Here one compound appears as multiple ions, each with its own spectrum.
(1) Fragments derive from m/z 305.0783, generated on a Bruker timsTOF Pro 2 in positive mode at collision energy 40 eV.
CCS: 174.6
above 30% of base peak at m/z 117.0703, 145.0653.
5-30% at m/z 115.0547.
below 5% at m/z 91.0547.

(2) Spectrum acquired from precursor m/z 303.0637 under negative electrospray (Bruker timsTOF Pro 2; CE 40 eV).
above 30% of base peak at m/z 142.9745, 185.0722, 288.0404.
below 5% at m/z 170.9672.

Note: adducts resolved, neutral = 304.0710 from 305.0783 as [M+H]+; 304.0710 from 303.0637 as [M-H]-.
Q: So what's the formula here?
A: C15H16N2OS2
Q: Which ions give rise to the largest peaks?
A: from the [M-H]- precursor, 288.0404 C14H12N2OS2-; 142.9745 C4H3N2S2-
Q: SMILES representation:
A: CSc1sc(NC(=O)c2ccc3c(c2)CCC3)nc1C
Q: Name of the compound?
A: N-[4-methyl-5-(methylsulfanyl)-1,3-thiazol-2-yl]-2,3-dihydro-1H-indene-5-carboxamide
